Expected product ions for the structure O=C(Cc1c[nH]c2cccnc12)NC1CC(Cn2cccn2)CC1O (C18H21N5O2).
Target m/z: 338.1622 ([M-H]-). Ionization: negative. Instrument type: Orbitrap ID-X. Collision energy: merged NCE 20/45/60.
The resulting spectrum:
high [over 30%]: m/z 131.061, 338.162
mid [5 to 30%]: m/z 41.998, 67.030, 129.045, 147.056, 157.040
low [up to 5%]: m/z 174.067
